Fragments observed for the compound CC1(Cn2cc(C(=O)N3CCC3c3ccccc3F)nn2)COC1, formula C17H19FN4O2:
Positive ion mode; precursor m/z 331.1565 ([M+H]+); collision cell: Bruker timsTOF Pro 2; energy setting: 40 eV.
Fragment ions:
Intense (> 30 %): [115.055 [C9H7+], 135.061 [C9H8F+], 180.077 [C8H10N3O2+]]
Moderate (5–30 %): [85.065 [C5H9O+], 109.045 [C7H6F+], 112.076, 133.045 [C9H6F+]]
Faint (≤ 5 %): [96.020 [C3H2N3O+]]
Ion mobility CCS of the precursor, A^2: 180.4
